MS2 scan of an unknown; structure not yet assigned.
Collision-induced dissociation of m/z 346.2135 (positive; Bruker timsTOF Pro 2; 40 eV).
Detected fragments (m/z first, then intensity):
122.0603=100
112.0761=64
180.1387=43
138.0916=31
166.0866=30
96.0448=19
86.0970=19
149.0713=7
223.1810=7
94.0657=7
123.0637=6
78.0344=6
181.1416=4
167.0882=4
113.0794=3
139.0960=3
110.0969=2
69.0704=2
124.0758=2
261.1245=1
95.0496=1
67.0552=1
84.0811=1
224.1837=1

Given [M+H]+, one obtains M = 346.2135 - 1.0073 = 345.2062 Da.
27 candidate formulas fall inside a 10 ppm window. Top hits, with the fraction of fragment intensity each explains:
C19H27N3O3 +2.8 ppm, 94%
C13H28N7O2P +5.8 ppm, 94%
C12H24FN9O2 +7.3 ppm, 94%
Candidate C19H27N3O3 preferred (+2.8 ppm, RDBE 8); candidates such as C13H28N7O2P achieve the same coverage only with more heteroatom kinds.
With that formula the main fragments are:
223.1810 C13H23N2O+, loss of C6H5NO2
180.1387 C11H18NO+, loss of C8H10N2O2
166.0866 C9H12NO2+, loss of C10H16N2O
149.0713 C8H9N2O+, loss of C11H19NO2
138.0916 C8H12NO+, loss of C11H16N2O2
122.0603 C7H8NO+, loss of C12H20N2O2
112.0761 C6H10NO+, loss of C13H18N2O2
96.0448 C5H6NO+, loss of C14H22N2O2
86.0970 C5H12N+, loss of C14H16N2O3
Assigned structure CC(Oc1cccnc1)C(=O)NC1CCC(C(=O)N2CCCCC2)C1; molecular formula C19H27N3O3.
